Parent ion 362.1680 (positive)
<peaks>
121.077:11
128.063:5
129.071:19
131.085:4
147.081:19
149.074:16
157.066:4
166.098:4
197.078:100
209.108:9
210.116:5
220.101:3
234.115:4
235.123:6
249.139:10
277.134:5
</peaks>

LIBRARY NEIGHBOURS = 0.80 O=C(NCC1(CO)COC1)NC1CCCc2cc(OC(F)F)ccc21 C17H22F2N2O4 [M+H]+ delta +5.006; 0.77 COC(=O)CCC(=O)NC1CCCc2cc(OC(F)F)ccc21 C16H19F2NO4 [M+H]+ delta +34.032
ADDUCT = [M+H]+
CANDIDATE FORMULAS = C19H21F2N3O2 (+1.5 ppm), C11H20FN9O4 (-4.2 ppm), C13H26ClF2N3O4 (+7.6 ppm), C17H20F5N3 (+8.3 ppm), C11H22F3N5O5 (+9.5 ppm); 67 CHNOPSFCl formulas within 10 ppm
FORMULA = C19H21F2N3O2
GROUPS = amide, benzene ring, pyrazole
SMILES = Cn1cc(C2CC2C(=O)NC2CCCc3cc(OC(F)F)ccc32)cn1
INSTRUMENT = Bruker timsTOF Pro 2
COLLISION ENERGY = 40 eV
CCS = 180.0
